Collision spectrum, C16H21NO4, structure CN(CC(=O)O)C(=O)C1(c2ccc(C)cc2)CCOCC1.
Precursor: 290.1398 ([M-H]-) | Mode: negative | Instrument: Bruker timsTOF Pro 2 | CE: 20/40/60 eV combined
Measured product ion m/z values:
                MZ  RelativeIntensity         annotation
           88.0418                 50           C3H6NO2-
          159.1171                 43            C12H15-
          160.0734                117
          160.0781                238          C10H10NO-
          189.1297                 62           C13H17O-
          200.1081                 43          C13H14NO-
          214.1231                 61          C14H16NO-
          216.1405                 47          C14H18NO-
          228.1415                 47          C15H18NO-
          246.1525                245         C15H20NO2-
          290.1400               1000         C16H20NO4-
